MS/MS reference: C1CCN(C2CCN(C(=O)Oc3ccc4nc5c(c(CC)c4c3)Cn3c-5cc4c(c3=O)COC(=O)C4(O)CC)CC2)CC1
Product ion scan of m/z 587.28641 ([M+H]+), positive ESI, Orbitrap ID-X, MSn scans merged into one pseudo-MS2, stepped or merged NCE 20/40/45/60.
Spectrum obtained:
**>30%** 195.14945 [C11H19N2O+]; 167.11810 [C9H15N2O+]; 124.11214 [C8H14N+]; 98.09647 [C6H12N+]; 96.08082 [C6H10N+]
**5-30%** 587.28650 [C33H39N4O6+]; 111.10430 [C7H13N+]; 110.06004 [C6H8NO+]; 94.06517 [C6H8N+]; 86.09628 [C5H12N+]; 84.08076 [C5H10N+]; 68.04950 [C4H6N+]; 67.05421 [C5H7+]; 56.04953 [C3H6N+]; 54.03390 [C3H4N+]; 41.03868 [C3H5+]
